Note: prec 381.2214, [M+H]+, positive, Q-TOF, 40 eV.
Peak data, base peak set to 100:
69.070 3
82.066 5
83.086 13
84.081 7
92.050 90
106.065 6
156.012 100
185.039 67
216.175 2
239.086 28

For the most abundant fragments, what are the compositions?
156.012 C6H6NO2S+, 92.050 C6H6N+, 83.086 C6H11+
Precursor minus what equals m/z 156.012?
C14H27NO
Formula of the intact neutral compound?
C20H32N2O3S
Rings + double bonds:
6
Detected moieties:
alcohol, aniline nitrogen, sulfonamide, benzene ring, piperidine
SMILES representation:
CC(C)C1CCCC(Nc2cccc(S(=O)(=O)N3CCC(O)CC3)c2)C1
So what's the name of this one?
1-(3-{[3-(propan-2-yl)cyclohexyl]amino}benzenesulfonyl)piperidin-4-ol
